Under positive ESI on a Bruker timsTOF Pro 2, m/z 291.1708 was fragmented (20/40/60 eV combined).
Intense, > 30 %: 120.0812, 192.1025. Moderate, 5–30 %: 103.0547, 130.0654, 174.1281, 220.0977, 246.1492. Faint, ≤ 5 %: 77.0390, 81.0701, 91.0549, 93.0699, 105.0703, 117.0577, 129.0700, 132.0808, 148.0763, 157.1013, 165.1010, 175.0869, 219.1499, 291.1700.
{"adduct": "[M+H]+", "candidate_formulas": "C16H22N2O3 (+1.7 ppm), C13H23FN2O4 (-2.3 ppm), C11H23ClN6O (+4.6 ppm), C13H26N2O3S (-10.0 ppm); 14 CHNOPSFCl formulas within 10 ppm", "formula": "C16H22N2O3", "rdbe": "7", "groups": "amide; benzene ring", "name": "2-[2-(cyclopropylmethoxy)propanamido]-3-phenylpropanamide", "smiles": "CC(OCC1CC1)C(=O)NC(Cc1ccccc1)C(N)=O"}
